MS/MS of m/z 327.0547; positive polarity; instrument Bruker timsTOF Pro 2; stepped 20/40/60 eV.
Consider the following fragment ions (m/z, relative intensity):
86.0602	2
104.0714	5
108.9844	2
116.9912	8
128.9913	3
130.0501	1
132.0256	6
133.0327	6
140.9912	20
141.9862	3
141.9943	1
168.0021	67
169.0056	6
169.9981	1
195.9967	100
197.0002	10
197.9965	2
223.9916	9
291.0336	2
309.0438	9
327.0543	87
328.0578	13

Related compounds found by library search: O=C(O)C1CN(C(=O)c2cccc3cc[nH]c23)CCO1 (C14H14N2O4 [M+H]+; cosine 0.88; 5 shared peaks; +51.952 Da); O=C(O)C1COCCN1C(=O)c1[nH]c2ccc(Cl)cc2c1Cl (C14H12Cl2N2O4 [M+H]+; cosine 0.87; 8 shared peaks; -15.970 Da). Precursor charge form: [M+H]+. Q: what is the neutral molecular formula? C14H12ClFN2O4. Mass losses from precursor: H2O (water) to 309.0438. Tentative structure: O=C(c1cc(-c2cccc(Cl)c2F)no1)N1CC(O)C(O)C1.
